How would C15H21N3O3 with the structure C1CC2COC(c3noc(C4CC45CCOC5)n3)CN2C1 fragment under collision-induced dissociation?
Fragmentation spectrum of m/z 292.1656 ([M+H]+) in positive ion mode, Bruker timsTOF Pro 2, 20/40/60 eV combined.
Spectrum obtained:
mz = [292.167, 222.125, 168.114, 151.088, 126.092, 98.097, 96.082]
I = [100, 38, 11, 6, 29, 9, 37]
